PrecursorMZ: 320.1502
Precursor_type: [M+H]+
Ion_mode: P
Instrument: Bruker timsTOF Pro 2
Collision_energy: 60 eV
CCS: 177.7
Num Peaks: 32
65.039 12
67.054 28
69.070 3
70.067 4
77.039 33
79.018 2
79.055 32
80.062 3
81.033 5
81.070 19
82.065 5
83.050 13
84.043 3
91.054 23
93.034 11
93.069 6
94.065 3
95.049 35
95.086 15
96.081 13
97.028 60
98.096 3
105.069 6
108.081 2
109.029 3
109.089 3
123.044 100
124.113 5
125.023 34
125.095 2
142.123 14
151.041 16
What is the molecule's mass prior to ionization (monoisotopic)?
319.1420
Give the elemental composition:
C17H21NO5
Which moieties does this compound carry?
amide; phenol; benzene ring
Any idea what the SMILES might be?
O=C(C1COc2ccc(O)cc2O1)N1CC(C2CCOCC2)C1
Library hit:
3-[3-(oxan-4-yl)azetidine-1-carbonyl]-2,3-dihydro-1,4-benzodioxin-6-ol
